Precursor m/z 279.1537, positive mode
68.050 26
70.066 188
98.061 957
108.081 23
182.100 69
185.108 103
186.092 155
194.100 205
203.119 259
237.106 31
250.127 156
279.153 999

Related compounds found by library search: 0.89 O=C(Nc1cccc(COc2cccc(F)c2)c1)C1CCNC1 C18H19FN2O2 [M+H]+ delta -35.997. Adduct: [M+H]+. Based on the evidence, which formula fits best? C15H22N2OS. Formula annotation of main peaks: 250.127 C14H20NOS+, 203.119 C12H15N2O+, 194.100 C11H16NS+, 186.092 C12H12NO+, 185.108 C12H13N2+, 182.100 C10H16NS+, 98.061 C5H8NO+, 70.066 C4H8N+. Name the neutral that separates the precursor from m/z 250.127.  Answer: CH3N. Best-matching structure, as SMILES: C1(C(=O)Nc2cccc(CSC(C)C)c2)CCNC1. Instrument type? Bruker timsTOF Pro 2. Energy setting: 20 eV.
